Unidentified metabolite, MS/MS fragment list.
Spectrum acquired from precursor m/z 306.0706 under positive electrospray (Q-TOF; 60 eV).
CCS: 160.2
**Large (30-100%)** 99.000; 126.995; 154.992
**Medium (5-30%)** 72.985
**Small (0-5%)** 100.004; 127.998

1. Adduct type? [M+H]+
2. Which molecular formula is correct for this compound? C13H14ClF2NO3
3. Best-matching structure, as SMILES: O=C(c1cc(O)ccc1Cl)N1CCC(F)(F)C(CO)C1
